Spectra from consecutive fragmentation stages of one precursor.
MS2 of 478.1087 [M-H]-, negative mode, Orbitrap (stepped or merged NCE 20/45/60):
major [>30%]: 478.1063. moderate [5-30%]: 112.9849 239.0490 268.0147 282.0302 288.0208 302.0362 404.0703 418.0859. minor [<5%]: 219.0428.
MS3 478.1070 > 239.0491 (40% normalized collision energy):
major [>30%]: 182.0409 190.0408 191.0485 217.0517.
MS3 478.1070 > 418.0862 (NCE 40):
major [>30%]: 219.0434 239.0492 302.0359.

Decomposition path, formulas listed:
C24H18ClFN5O3- -(C2H4O2)-> C22H14ClFN5O-
FORMULA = C24H19ClFN5O3
SMILES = Fc1nc(NCC(O)CO)c(Cl)cc1-c1nn(Cc2ccc(C#N)cc2)c(=O)c2ccccc12
NAME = HBV-IN-4
